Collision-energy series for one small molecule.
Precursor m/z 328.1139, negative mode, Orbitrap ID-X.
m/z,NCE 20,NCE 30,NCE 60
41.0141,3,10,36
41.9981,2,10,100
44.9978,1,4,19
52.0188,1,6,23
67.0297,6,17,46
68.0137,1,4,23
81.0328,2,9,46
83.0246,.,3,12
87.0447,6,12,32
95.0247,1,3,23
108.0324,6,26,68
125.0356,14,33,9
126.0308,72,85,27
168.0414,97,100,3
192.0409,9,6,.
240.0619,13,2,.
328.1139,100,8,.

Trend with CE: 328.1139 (C13H18N3O7-) dominant early, 41.9981 (CNO-) dominant late.
Which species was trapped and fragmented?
[M-H]-
Assign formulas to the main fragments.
240.0619 C9H10N3O5-; 168.0414 C6H6N3O3-; 126.0308 C4H4N3O2-; 125.0356 C5H5N2O2-; 108.0324 C5H4N2O-; 95.0247 C4H3N2O-; 87.0447 C4H7O2-; 81.0328 C3H3N3-
Top-ranked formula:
C13H19N3O7
What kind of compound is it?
Nucleosides, nucleotides, and analogues / Pyrimidine nucleosides
Structure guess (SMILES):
CC(C)C(=O)OCC1OC(n2ccc(NO)nc2=O)C(O)C1O
